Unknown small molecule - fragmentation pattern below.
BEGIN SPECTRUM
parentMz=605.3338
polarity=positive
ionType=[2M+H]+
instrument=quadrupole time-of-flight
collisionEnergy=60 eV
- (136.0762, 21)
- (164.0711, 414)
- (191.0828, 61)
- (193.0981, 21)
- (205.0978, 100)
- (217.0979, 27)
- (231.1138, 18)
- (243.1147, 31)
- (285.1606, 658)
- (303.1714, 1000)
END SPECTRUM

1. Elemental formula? C17H22N2O3
2. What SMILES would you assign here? CC(C)c1cc(C(=O)N2CC3CC4CC3C2C4O)cc(O)n1
3. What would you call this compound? 4-[2-hydroxy-6-(propan-2-yl)pyridine-4-carbonyl]-4-azatricyclo[4.2.1.0,3,7]nonan-2-ol
